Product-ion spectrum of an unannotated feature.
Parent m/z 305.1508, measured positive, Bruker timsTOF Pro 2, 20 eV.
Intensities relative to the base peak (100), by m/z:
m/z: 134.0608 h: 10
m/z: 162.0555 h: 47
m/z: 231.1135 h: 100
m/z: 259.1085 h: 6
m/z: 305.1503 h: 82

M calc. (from [M+H]+): 305.1508 - 1.0073 = 304.1435 Da
Even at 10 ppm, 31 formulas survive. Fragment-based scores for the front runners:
C16H20N2O4 +4.0 ppm, 100%
C11H21ClN6O2 +6.8 ppm, 71%
C10H21N6O3P +7.4 ppm, 71%
Most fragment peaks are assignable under C16H20N2O4, so it is kept (+4.0 ppm, RDBE 8).
Product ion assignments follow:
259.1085 C14H15N2O3+, loss of ethanol (C2H6O)
231.1135 C13H15N2O2+, loss of C3H6O2 (methyl acetate or propionic acid)
162.0555 C9H8NO2+, loss of C7H13NO2
134.0608 C8H8NO+, loss of C8H13NO3
Substructures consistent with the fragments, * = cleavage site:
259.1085 *C(=O)C1CCCN1C(=O)c1cc2c(cn1)OCCC2
231.1135 *C1CCCN1C(=O)c1cc2c(cn1)OCCC2
162.0555 *C(=O)c1cc2c(cn1)OCCC2
134.0608 *c1cc2c(cn1)OCCC2
Result: ethyl 1-{2H,3H,4H-pyrano[2,3-c]pyridine-6-carbonyl}pyrrolidine-2-carboxylate | C16H20N2O4 | CCOC(=O)C1CCCN1C(=O)c1cc2c(cn1)OCCC2
